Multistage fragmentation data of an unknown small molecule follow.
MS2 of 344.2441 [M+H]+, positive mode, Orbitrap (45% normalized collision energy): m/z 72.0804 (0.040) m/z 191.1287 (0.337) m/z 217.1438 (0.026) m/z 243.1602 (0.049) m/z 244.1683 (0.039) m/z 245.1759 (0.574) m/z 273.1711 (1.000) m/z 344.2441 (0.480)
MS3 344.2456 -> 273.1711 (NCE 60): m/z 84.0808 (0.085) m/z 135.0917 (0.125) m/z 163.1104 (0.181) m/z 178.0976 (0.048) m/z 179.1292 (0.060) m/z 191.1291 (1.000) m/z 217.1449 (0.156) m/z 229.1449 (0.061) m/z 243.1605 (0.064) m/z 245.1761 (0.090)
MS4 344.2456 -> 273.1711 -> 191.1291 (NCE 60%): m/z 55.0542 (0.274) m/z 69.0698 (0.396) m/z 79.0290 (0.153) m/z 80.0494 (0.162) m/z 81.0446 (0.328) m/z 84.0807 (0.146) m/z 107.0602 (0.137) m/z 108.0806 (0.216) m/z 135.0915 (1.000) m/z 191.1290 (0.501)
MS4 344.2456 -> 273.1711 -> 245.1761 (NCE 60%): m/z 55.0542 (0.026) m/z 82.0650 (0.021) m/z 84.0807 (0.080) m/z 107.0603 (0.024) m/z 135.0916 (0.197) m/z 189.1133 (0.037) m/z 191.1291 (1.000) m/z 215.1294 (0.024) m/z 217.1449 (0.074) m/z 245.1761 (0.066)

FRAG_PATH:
C19H30N5O+ -(C4H9N)-> C15H21N4O+ -(C5H6O)-> C10H15N4+
C19H30N5O+ -(C4H9N)-> C15H21N4O+ -(CO)-> C14H21N4+
FORMULA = C19H29N5O
SMILES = O=C(C1CCN(c2cc(N3CCCCC3)ncn2)CC1)N1CCCC1
